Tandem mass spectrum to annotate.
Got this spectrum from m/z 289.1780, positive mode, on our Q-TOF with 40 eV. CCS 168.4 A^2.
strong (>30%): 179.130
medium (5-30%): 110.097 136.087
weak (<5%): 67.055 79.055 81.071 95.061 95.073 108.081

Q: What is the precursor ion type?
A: [M+H]+
Q: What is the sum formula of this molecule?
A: C14H20N6O
Q: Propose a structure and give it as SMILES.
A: c1ncn(CC2CCCN(Cc3nc(C4CC4)no3)C2)n1
